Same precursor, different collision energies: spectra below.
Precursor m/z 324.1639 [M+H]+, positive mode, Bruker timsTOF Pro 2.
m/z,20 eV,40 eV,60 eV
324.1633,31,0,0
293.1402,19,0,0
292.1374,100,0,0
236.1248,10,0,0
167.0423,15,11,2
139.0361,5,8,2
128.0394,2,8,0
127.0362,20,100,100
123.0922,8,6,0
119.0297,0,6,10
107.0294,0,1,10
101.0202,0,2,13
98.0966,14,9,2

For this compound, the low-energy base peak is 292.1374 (C14H16F2N5+) and the high-energy base peak is 127.0362 (C7H5F2+).
1. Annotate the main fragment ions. 292.1374 C14H16F2N5+, 127.0362 C7H5F2+, 98.0966 C6H12N+
2. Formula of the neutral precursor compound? C15H19F2N5O
3. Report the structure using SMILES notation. COC1CCN(c2nnnn2Cc2cc(F)ccc2F)CC1C
4. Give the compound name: 1-{1-[(2,5-difluorophenyl)methyl]-1H-1,2,3,4-tetrazol-5-yl}-4-methoxy-3-methylpiperidine
